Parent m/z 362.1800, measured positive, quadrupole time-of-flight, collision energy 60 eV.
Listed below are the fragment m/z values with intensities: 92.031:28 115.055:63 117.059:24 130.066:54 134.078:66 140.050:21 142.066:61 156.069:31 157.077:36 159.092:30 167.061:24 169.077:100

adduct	[M+H]+
formula	C18H21F2N5O
smiles	O=C(NC1CCN(CC(F)F)C1)N1Cc2cnn(-c3ccccc3)c2C1
